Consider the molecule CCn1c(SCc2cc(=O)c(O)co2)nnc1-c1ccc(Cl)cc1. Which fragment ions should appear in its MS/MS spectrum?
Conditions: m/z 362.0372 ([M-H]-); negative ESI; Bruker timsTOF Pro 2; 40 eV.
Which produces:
95.0143; 2 <C5H3O2->
123.0091; 2 <C6H3O3->
178.0176; 3 <C8H5ClN3->
180.9752; 7
206.0489; 25 <C10H9ClN3->
208.9823; 18
209.9908; 61 <C8H5ClN3S->
238.0219; 100 <C10H9ClN3S->
